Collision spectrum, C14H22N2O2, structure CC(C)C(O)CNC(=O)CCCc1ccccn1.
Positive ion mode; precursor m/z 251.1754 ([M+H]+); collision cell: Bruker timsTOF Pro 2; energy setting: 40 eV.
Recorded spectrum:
DOMINANT [>30%]: 120.081 [C8H10N+]
INTERMEDIATE [5-30%]: 92.050 [C6H6N+], 148.076 [C9H10NO+]
